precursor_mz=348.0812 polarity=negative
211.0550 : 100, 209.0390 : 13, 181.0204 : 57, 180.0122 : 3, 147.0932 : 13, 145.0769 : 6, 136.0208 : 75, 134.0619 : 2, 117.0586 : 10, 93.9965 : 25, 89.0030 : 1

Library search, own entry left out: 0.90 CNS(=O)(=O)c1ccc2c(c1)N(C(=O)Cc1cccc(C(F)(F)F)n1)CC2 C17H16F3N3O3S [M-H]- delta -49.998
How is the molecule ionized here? [M-H]-
Which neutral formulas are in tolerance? C12H25Cl2NO4S (+1.0 ppm), C11H19N5O4S2 (+1.8 ppm), C16H16FN3O3S (-3.3 ppm), C9H22ClFN5O2PS (-5.6 ppm), C10H23NO8S2 (+5.6 ppm); 98 CHNOPSFCl formulas within 10 ppm
Formula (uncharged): C16H16FN3O3S
Ion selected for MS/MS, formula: C16H15FN3O3S-
Determine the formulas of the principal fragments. 211.0550 C9H11N2O2S-, 136.0208 C7H3FNO-, 93.9965 CH4NO2S-
Detected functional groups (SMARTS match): amide, sulfonamide, benzene ring, pyridine, aryl fluoride
Compound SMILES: N(C)S(=O)(=O)c1ccc2c(c1)N(C(=O)Cc1ncccc1F)CC2
Instrument: Bruker timsTOF Pro 2
CE: 40 eV
CCS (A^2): 174.9
